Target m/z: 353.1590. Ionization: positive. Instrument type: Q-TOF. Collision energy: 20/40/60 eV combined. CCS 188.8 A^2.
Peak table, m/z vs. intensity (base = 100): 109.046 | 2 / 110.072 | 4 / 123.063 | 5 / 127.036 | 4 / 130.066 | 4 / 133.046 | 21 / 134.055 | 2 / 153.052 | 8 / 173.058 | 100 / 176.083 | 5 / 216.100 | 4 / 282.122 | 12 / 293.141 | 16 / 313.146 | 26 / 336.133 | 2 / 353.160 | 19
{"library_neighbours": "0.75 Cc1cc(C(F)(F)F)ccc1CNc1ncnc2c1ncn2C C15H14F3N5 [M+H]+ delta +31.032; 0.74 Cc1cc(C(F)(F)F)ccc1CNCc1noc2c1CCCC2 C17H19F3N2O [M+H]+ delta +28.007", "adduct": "[M+H]+", "candidate_formulas": "C17H19F3N4O (+1.8 ppm), C19H20N4O3 (-5.2 ppm), C17H25N2O4P (-9.9 ppm); 61 CHNOPSFCl formulas within 10 ppm", "formula": "C17H19F3N4O", "smiles": "Cc1cc(C(F)(F)F)ccc1CNC1CCN(c2cnn(C)c2)C1=O"}
